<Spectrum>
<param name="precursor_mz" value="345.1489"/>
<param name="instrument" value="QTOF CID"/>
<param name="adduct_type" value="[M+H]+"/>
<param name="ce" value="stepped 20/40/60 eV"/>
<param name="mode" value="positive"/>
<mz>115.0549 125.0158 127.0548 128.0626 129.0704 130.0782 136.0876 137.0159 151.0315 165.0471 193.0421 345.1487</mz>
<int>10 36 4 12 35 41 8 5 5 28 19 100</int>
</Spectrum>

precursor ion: C18H22ClN4O+
diagnostic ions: 125.0158 = chlorobenzyl
formula: C18H21ClN4O
groups: amide; benzene ring; aryl chloride
smiles: Cc1nnc(CNC(=O)C2(Cc3ccccc3Cl)CC2)n1C1CC1
name: 1-[(2-chlorophenyl)methyl]-N-[(4-cyclopropyl-5-methyl-4H-1,2,4-triazol-3-yl)methyl]cyclopropane-1-carboxamide
